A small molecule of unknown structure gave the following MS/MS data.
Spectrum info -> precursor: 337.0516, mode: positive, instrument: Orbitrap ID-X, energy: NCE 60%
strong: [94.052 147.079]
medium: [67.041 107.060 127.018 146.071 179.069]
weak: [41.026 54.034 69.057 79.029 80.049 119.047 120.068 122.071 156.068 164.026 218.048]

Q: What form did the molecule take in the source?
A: [M+H]+
Q: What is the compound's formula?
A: C14H13ClN4O2S
Q: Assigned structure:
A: CCc1nnc2ccc(S(=O)(=O)Nc3ccc(Cl)cc3)cn12
